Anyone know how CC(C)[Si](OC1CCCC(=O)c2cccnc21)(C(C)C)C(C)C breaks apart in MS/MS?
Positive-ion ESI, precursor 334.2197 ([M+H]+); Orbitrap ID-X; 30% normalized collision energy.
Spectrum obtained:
DOMINANT [> 30 %] at m/z 160.0757 [C10H10NO+]; 290.1574 [C16H24NO2Si+].
INTERMEDIATE [5–30 %] at m/z 132.0808 [C9H10N+].
MINOR [≤ 5 %] at m/z 133.1043 [C6H17OSi+]; 196.0905; 334.2205 [C19H32NO2Si+].
